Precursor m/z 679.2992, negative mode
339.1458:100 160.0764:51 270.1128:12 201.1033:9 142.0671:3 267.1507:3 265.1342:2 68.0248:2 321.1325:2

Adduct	[2M-H]-
Neutral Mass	340.1535
Formula	C18H20N4O3
Fragments	339.1458 C18H19N4O3-; 270.1128 C16H16NO3-; 160.0764 C10H10NO-
Smiles	O=C(NC1CC(C(=O)O)CC1n1ccnn1)c1ccc2c(c1)CCC2
Instrument	Bruker timsTOF Pro 2
Collision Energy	60 eV
Ccs	250.5
